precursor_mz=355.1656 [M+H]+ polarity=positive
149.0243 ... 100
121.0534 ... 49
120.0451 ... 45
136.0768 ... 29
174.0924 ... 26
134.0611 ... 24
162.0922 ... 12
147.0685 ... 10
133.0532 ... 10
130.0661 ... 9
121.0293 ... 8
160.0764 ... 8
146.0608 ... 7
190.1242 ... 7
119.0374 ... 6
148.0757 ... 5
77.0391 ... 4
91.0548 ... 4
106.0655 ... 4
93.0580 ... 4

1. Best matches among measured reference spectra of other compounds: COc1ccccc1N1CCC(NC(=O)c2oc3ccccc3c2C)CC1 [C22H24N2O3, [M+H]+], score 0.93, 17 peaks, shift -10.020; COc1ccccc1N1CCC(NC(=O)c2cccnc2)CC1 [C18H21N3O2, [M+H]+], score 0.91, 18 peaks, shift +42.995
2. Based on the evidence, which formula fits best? C20H22N2O4
3. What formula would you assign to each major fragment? 174.0924 C11H12NO+; 162.0922 C10H12NO+; 149.0243 C8H5O3+; 147.0685 C9H9NO+; 136.0768 C8H10NO+; 134.0611 C8H8NO+; 121.0534 C7H7NO+; 120.0451 C7H6NO+
4. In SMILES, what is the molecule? COc1ccccc1N1CCC(NC(=O)c2cccc3c2OCO3)CC1
5. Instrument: Bruker timsTOF Pro 2
6. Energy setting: 60 eV
7. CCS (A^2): 185.0
